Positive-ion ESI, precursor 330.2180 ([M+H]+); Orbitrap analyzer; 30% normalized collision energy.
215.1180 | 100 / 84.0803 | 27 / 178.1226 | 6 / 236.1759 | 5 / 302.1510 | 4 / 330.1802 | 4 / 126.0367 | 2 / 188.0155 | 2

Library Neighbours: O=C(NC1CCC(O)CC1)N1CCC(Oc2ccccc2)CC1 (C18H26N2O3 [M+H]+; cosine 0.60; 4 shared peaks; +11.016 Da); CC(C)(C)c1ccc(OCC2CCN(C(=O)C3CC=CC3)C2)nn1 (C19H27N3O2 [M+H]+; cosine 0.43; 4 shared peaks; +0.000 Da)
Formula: C19H27N3O2
Smiles: C(c1c(C)[nH]c2ccc(N(C)C)cc2c1=O)N1CC(C)OC(C)C1
